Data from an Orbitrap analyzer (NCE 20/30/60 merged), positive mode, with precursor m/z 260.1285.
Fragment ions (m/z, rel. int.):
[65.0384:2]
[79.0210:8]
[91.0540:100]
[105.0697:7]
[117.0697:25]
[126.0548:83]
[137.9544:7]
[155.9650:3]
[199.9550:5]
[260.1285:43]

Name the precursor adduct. [M+H]+. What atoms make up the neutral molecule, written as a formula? C15H17NO3. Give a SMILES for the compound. Cc1c(O)c(=O)ccn1C(CO)Cc1ccccc1.
